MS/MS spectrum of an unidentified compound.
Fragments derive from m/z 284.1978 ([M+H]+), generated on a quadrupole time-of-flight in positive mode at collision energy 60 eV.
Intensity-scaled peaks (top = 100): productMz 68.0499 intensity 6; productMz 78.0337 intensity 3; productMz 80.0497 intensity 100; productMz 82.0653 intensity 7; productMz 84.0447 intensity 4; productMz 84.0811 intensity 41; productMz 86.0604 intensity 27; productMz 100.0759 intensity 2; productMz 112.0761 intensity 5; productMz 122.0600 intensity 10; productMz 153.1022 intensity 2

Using [M+H]+, the arithmetic 284.1978 - 1.0073 gives 283.1905 Da for M.
9 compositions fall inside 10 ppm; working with C14H25N3O3 (+3.3 ppm; RDBE 4).
Explaining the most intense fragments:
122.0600 C7H8NO+, loss of C7H18N2O2
112.0761 C6H10NO+, loss of C8H16N2O2
86.0604 C4H8NO+, loss of C10H18N2O2
84.0811 C5H10N+, loss of C9H16N2O3
82.0653 C5H8N+, loss of C9H18N2O3
80.0497 C5H6N+, loss of C9H20N2O3
68.0499 C4H6N+, loss of C10H20N2O3
Structural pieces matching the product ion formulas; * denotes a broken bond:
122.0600 *CC(*)C(=O)N1CCCC1
86.0604 *CCC(=O)NC
68.0499 *N1CCCC1
Record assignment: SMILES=CNC(=O)CCN1CC(OC)CC1C(=O)N1CCCC1; formula=C14H25N3O3
